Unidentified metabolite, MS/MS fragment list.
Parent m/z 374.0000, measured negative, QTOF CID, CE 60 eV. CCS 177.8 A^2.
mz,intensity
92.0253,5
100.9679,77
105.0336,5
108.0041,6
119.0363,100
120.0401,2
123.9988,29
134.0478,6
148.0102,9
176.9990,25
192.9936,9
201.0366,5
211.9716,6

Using [M-H]-, the arithmetic 374.0000 + 1.0073 gives 375.0073 Da for M.
Against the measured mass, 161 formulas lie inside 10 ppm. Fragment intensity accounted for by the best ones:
C11H11Cl2N7O2S +0.2 ppm, 100%
C12H8F3N5O2S2 +0.3 ppm, 100%
C13H8ClF2N3O6 +0.8 ppm, 100%
Candidates C12H8F3N5O2S2 and C11H11Cl2N7O2S explain the spectrum equally; C12H8F3N5O2S2 is correct (+0.3 ppm, RDBE 10).
Top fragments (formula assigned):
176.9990 C7H4F3S-, loss of C5H3N5O2S
119.0363 C5H3N4-, loss of C7H4F3NO2S2
100.9679 CF3S-, loss of C11H7N5O2S
Putative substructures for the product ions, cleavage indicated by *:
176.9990 *c1ccc(SC(F)(F)F)cc1
119.0363 *c1nc2ncccn2n1
100.9679 *SC(F)(F)F
Solution: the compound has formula C12H8F3N5O2S2 and SMILES O=S(=O)(Nc1nc2ncccn2n1)c1ccc(SC(F)(F)F)cc1.
